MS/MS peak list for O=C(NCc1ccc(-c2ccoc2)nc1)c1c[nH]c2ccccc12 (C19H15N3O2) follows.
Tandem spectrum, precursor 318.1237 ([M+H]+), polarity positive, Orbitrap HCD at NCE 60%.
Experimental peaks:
low abundance [≤ 5 %]: [103.054]
less abundant [5–30 %]: [175.087 173.071 131.049 130.065 116.049]
abundant [> 30 %]: [158.060 144.044]
